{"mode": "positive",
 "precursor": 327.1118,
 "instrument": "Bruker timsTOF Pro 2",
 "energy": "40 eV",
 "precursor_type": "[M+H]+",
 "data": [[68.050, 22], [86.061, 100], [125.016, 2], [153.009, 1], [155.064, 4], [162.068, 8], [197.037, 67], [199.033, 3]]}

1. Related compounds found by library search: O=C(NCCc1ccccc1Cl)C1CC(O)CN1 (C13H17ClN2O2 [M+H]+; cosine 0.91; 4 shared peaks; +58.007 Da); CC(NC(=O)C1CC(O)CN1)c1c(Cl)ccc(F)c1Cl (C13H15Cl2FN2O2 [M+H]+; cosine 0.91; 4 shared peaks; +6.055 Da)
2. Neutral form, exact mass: 326.1033
3. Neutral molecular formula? C15H19ClN2O4
4. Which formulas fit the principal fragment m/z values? 197.037 C10H10ClO2+, 155.064 C9H12Cl+, 86.061 C4H8NO+, 68.050 C4H6N+
5. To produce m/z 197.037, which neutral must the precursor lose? C5H10N2O2
6. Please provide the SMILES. O=C(NCCc1cc(Cl)c2c(c1)OCCO2)C1CC(O)CN1
